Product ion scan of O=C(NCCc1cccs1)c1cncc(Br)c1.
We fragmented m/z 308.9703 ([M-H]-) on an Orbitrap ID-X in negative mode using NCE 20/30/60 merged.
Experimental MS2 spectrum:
m/z	Intensity	label
41.998	5	CNO-
78.918	100	Br-
152.017	3	C7H6NOS-
155.945	17	C5H3BrN-
198.950	6	C6H4BrN2O-
308.970	46	C12H10BrN2OS-
